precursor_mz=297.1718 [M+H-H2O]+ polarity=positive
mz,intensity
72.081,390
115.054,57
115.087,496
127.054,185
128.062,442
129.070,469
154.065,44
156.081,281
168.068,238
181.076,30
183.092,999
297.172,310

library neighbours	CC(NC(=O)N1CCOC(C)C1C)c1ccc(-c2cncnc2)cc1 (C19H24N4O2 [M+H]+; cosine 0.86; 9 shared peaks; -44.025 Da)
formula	C17H22N4O2
precursor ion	C17H21N4O+
fragments	183.092 C12H11N2+, 115.087 C5H11N2O+, 72.081 C4H10N+
rdbe	9
smiles	O=C(NCC(C)(C)O)NC(C)c1ccc(-c2cncnc2)cc1
instrument	Bruker timsTOF Pro 2
collision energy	stepped 20/40/60 eV
ccs	177.8
